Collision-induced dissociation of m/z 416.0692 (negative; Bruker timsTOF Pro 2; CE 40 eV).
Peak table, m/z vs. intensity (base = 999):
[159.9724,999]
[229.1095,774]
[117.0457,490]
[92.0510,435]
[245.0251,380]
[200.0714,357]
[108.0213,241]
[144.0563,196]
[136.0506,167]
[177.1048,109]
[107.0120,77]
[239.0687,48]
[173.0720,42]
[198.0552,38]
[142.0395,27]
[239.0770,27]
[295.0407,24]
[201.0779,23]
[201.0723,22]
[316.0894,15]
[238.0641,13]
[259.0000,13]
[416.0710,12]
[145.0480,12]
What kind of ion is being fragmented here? [M-H]-. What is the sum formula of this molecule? C19H17Cl2N5O2. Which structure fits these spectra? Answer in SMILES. CCN(CC(=O)Nc1c(Cl)cccc1Cl)C(=O)c1cnn(-c2ccccc2)n1.
